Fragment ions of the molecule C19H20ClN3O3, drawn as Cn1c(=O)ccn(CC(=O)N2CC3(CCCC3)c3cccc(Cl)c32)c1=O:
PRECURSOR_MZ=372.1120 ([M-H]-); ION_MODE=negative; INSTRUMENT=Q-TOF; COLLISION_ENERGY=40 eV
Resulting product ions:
109.0443 / 16, 165.0304 / 74 (C7H5N2O3-), 165.0344 / 15, 206.0735 / 100 (C12H13ClN-)
CCS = 192.2
